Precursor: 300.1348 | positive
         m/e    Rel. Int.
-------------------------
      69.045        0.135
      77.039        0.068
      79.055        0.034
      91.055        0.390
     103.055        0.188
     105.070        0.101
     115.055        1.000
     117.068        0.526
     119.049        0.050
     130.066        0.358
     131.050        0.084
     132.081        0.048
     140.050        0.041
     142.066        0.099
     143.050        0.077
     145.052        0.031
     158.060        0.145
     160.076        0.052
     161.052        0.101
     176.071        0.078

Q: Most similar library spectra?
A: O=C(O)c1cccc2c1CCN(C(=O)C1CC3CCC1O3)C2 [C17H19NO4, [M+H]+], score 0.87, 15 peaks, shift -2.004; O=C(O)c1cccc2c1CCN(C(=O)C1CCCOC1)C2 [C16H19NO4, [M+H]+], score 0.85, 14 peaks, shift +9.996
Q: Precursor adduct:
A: [M+H]+
Q: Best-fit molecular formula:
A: C16H17N3O3
Q: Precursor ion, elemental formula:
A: C16H18N3O3+
Q: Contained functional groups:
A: carboxylic acid, amide, benzene ring, pyrazole
Q: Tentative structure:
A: C(=O)(CCn1cccn1)N1CCc2c(cccc2C(=O)O)C1
Q: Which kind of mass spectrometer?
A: Bruker timsTOF Pro 2
Q: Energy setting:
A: 60 eV
Q: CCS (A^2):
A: 172.1
